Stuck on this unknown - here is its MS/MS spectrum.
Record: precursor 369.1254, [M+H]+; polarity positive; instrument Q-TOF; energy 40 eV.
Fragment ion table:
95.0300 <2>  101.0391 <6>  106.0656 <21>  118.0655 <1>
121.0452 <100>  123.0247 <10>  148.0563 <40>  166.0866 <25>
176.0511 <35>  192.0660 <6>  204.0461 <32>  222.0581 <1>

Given [M+H]+, one obtains M = 369.1254 - 1.0073 = 368.1181 Da.
119 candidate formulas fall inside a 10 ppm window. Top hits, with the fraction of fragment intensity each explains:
C13H17FN8O2S +0.6 ppm, 100%
C17H18F2N2O5 -0.7 ppm, 100%
C20H17FN2O4 +2.4 ppm, 100%
C20H17FN2O4 and C17H18F2N2O5 explain the fragments about equally well. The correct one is C20H17FN2O4 (+2.4 ppm, RDBE 13).
Identify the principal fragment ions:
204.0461 C11H7FNO2+, loss of C9H11NO2
176.0511 C10H7FNO+, loss of C10H11NO3
166.0866 C9H12NO2+, loss of C11H6FNO2
148.0563 C9H7FN+, loss of C11H11NO4
106.0656 C7H8N+, loss of C13H10FNO4
What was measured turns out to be O=C(O)CCc1ccc(NC(=O)Cc2coc(-c3ccc(F)cc3)n2)cc1, i.e. C20H17FN2O4.
